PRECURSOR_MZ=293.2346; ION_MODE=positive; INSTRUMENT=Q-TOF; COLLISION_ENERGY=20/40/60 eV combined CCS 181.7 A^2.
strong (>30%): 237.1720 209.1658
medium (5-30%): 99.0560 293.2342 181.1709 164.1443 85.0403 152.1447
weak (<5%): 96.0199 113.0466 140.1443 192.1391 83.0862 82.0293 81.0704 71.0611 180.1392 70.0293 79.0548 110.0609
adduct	[M+H]+
formula	C16H28N4O
neutral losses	C4H8 (butene) to 237.1720
name	1-tert-butyl-N-[(1-methylcycloheptyl)methyl]-1H-1,2,3-triazole-4-carboxamide
smiles	CC1(CNC(=O)c2cn(C(C)(C)C)nn2)CCCCCC1
